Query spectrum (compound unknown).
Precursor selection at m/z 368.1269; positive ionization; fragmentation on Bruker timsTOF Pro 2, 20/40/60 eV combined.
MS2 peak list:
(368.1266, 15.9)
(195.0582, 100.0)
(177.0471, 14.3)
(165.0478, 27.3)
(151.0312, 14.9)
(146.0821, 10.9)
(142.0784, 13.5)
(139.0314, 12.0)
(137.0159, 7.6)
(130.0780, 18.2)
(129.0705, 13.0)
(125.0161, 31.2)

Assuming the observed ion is [M+H]+, M is 368.1269 - 1.0073 = 367.1196 Da.
Taking C18H22ClNO5 from the 99 candidates at 10 ppm (+2.7 ppm error, RDBE 8).
Working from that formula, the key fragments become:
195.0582 C11H12ClO+, loss of C7H11NO4
177.0471 C11H10Cl+, loss of C7H13NO5
165.0478 C10H10Cl+, loss of C8H13NO5
151.0312 C9H8Cl+, loss of C9H15NO5
142.0784 C11H10+, loss of C7H13ClNO5
130.0780 C10H10+, loss of C8H13ClNO5
125.0161 C7H6Cl+, loss of C11H17NO5; chlorobenzyl
The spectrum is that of 2-{4-[4-(3-chlorophenyl)oxane-4-carbonyl]morpholin-2-yl}acetic acid, C18H22ClNO5, SMILES O=C(O)CC1CN(C(=O)C2(c3cccc(Cl)c3)CCOCC2)CCO1.
